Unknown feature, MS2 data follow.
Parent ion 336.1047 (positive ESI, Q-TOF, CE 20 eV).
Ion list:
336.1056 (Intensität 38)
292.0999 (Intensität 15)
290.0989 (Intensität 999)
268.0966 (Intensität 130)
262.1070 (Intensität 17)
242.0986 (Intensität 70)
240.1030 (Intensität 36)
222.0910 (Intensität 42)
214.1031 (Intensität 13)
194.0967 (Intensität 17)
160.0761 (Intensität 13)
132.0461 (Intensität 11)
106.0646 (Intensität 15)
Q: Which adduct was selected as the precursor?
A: [M+H]+
Q: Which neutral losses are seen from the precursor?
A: CH2O2 (formic acid (or H2O + CO)) to 290.0989
Q: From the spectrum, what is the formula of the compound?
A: C17H15F2NO4
Q: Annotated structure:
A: O=C(O)Cc1cccc(NC(=O)Cc2cccc(OC(F)F)c2)c1
